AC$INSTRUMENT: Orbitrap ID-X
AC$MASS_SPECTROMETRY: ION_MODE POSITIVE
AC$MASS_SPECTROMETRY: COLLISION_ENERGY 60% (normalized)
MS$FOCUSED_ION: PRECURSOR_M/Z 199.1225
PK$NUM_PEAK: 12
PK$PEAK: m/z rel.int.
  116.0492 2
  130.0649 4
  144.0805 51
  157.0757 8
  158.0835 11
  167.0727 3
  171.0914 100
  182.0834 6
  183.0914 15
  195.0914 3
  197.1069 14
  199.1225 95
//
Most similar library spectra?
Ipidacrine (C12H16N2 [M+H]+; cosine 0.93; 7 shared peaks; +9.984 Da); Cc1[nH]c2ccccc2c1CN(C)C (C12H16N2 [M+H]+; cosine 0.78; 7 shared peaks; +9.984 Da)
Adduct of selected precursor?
[M+H]+
Provide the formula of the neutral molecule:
C13H14N2
Peak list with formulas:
183.0914 C12H11N2+; 171.0914 C11H11N2+; 158.0835 C10H10N2+
So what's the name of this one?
Tacrine
Compound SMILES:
Nc1c2c(nc3ccccc13)CCCC2
